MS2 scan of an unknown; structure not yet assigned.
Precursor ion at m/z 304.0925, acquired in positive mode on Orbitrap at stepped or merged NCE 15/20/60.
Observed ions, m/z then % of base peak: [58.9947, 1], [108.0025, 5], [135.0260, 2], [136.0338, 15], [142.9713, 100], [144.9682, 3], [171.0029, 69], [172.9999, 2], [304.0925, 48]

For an [M+H]+ ion, the uncharged species has mass 304.0925 - 1.0073 = 303.0852 Da.
22 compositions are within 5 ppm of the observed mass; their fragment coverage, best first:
C12H15F2N3O2S -0.3 ppm, 97%
C17H18ClNS +1.2 ppm, 97%
C13H19FNO2PS -2.0 ppm, 97%
C9H16F3N3O3S -4.0 ppm, 97%
Coverage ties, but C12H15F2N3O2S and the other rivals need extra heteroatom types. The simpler C17H18ClNS is right (+1.2 ppm; RDBE 9).
Can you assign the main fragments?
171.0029 C8H8ClS+, loss of C9H11N
142.9713 C6H4ClS+, loss of C11H15N
136.0338 C8H8S+, loss of C9H11ClN
108.0025 C6H4S+, loss of C11H15ClN
Pieces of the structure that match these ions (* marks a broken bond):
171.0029 *CCSc1ccc(Cl)cc1
142.9713 *Sc1ccc(Cl)cc1
136.0338 *CCSc1ccc(*)cc1
108.0025 *Sc1ccc(*)cc1
This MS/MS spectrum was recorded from c12ccccc1CCN(CCSc1ccc(Cl)cc1)C2, which has the formula C17H18ClNS.
